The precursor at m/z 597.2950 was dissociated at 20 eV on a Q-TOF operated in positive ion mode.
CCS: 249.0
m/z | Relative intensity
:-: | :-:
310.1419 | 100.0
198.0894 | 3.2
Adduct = [2M+Na]+
Formula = C17H21NO3
Smiles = Cc1ccccc1C1CC1C(=O)NC(C)(C(=O)O)C1CC1
